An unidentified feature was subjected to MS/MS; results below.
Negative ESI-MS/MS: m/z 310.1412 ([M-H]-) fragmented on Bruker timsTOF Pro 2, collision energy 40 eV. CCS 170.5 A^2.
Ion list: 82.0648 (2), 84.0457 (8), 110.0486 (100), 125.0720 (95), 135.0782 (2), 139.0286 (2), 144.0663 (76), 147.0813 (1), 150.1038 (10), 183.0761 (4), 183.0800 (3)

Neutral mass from [M-H]-: 310.1412 + 1.0073 = 311.1485 Da.
Taking C14H21N3O5 from the 28 candidates at 10 ppm (+1.1 ppm error, RDBE 6).
Fragments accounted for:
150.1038 C8H12N3-, loss of C6H8O5
144.0663 C6H10NO3-, loss of C8H10N2O2
125.0720 C6H9N2O-, loss of C8H11NO4
110.0486 C5H6N2O-, loss of C9H14NO4
84.0457 C4H6NO-, loss of C10H14N2O4
Spectrum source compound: Cc1nn(C)c(C)c1OCC(=O)N1CCOCC1CC(=O)O, C14H21N3O5.
